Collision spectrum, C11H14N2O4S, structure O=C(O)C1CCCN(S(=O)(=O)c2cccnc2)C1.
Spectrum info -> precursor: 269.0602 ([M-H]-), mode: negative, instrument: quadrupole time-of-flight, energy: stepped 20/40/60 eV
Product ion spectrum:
269.061 67 C11H13N2O4S-
225.071 999 C10H13N2O2S-
157.008 93 C5H5N2O2S-
141.997 294 C5H4NO2S-
93.046 29
78.035 74 C5H4N-
